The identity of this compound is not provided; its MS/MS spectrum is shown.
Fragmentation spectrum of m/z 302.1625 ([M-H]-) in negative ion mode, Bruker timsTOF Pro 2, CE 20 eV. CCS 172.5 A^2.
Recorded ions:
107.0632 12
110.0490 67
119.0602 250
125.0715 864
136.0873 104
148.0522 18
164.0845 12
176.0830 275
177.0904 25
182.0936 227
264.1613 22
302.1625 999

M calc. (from [M-H]-): 302.1625 + 1.0073 = 303.1698 Da
Even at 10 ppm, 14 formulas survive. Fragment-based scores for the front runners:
C15H21N5O2 +0.8 ppm, 100%
C12H22FN5O3 -2.9 ppm, 84%
C10H22ClN9 +3.7 ppm, 99%
C13H20F3N5 +8.9 ppm, 99%
Fragment-based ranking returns C15H21N5O2; error = +0.8 ppm, RDBE = 8.
Identify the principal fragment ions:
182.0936 C8H12N3O2-, loss of C7H8N2
176.0830 C9H10N3O-, loss of C6H10N2O
136.0873 C7H10N3-, loss of C8H10N2O2
125.0715 C6H9N2O-, loss of C9H11N3O
119.0602 C7H7N2-, loss of C8H13N3O2
Formula C15H21N5O2 - structure Cc1nn(C)c(C)c1OCC(=O)N1CCCC1c1ncc[nH]1.
